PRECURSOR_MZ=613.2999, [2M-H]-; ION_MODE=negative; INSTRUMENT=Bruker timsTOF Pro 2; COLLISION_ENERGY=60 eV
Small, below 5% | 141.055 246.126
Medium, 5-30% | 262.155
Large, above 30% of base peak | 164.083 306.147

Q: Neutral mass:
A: 307.1532
Q: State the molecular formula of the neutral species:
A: C15H21N3O4
Q: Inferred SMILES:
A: Cn1cncc1C1CC1C(=O)NC1(CC(=O)O)CCCOC1
